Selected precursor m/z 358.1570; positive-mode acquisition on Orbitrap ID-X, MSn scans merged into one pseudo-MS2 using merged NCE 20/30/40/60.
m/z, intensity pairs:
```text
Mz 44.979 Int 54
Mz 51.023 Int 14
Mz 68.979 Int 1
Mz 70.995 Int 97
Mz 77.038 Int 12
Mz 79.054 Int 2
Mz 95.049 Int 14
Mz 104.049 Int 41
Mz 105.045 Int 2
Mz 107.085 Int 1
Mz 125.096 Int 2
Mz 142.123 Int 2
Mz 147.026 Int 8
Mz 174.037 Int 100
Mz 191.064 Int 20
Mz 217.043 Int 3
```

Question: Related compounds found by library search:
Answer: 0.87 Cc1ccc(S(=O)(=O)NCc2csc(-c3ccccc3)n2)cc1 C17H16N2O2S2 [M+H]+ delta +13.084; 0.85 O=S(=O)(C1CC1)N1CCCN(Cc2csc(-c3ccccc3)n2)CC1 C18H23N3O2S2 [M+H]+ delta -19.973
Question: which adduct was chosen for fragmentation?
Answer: [M+H]+
Question: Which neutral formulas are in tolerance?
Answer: C12H20FN9OS (+0.5 ppm), C20H24NO3P (+1.0 ppm), C18H25ClFNO3 (-2.7 ppm), C19H23N3O2S (-3.8 ppm); 35 CHNOPSFCl formulas within 5 ppm
Question: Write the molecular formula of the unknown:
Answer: C19H23N3O2S
Question: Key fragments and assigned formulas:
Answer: 191.064 C10H11N2S+, 174.037 C10H8NS+, 104.049 C7H6N+, 95.049 C6H7O+, 51.023 C4H3+
Question: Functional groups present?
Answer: urea, benzene ring, thiazole
Question: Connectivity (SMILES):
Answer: O=C(NCc1csc(-c2ccccc2)n1)NC1CCCC2OCCC12
